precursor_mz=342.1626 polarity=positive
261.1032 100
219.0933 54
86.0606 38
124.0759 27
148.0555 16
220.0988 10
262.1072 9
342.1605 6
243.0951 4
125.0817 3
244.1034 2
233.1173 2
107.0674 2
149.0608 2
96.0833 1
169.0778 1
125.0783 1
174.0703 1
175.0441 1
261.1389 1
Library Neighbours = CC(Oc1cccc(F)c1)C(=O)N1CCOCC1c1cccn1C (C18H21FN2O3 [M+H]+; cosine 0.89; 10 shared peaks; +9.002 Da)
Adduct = [M+H]+
Candidate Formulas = C16H21F2N3O3 (+0.7 ppm), C9H21F2N9OS (-1.3 ppm), C19H20FN3O2 (+4.0 ppm), C17H28NO2PS (-7.4 ppm); 45 CHNOPSFCl formulas within 10 ppm
Formula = C19H20FN3O2
Groups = amide, benzene ring, indole, morpholine, aryl fluoride
Smiles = Cn1cccc1C1COCCN1C(=O)Cc1c[nH]c2cc(F)ccc12
Instrument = Bruker timsTOF Pro 2
Collision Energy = 20 eV
Ccs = 268.9
